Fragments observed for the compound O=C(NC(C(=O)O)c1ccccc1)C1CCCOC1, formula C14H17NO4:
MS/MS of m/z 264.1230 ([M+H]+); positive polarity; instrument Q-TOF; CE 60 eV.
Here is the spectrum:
# HIGH, above 30% of base peak
79.055 [C6H7+] 77.039 [C6H5+] 106.065 [C7H8N+]
# MID, 5-30%
107.049 [C7H7O+]
# LOW, below 5%
135.045 [C8H7O2+] 85.065 [C5H9O+]
